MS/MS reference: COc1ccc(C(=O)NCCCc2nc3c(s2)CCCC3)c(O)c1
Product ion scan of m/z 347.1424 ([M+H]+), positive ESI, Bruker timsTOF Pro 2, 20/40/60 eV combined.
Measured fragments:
[151.040, 100]
[180.085, 77]
[347.143, 58]
[197.111, 44]
[152.049, 20]
[95.049, 13]
[108.021, 5]
[182.082, 5]
[223.091, 4]
[123.044, 3]
[199.108, 3]
